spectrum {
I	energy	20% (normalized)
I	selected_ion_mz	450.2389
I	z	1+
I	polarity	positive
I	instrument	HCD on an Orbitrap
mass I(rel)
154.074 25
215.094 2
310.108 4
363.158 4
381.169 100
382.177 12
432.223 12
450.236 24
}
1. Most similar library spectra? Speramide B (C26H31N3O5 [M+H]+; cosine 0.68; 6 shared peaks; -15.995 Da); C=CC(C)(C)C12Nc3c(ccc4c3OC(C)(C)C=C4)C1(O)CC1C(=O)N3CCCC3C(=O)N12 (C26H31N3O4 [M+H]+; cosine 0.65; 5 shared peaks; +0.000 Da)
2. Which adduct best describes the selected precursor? [M+H]+
3. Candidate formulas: C26H31N3O4 (+0.4 ppm), C16H37FN3O8P (+3.1 ppm), C25H36ClNO4 (-3.7 ppm), C13H36ClN9O4S (+3.7 ppm); 59 CHNOPSFCl formulas within 5 ppm
4. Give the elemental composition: C26H31N3O4
5. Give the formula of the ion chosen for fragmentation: C26H32N3O4+
6. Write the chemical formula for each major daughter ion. 382.177 C21H24N3O4+, 381.169 C21H23N3O4+, 154.074 C7H10N2O2+
7. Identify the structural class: Benzopyrans / 1-benzopyrans
8. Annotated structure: C=CC(C)(C)C1(CC2NC(=O)C3CCCN3C2=O)C(=O)Nc2cc3c(cc21)C=CC(C)(C)O3
9. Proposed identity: Asperversiamide H
10. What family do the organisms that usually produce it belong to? Trichocomaceae
